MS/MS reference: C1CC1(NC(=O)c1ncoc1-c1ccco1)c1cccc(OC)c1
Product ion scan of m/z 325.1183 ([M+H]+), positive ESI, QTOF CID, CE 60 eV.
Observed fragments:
#1 162.019		50 [C8H4NO3+]
#2 134.024		33 [C7H4NO2+]
#3 131.050		74 [C9H7O+]
#4 115.055		114 [C9H7+]
#5 107.050		26 [C7H7O+]
#6 106.029		1000 [C6H4NO+]
#7 104.063		39 [C8H8+]
#8 103.055		33 [C8H7+]
#9 95.013		278
#10 91.055		148 [C7H7+]
#11 78.034		345
#12 77.039		26 [C6H5+]
CCS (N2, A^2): 175.5
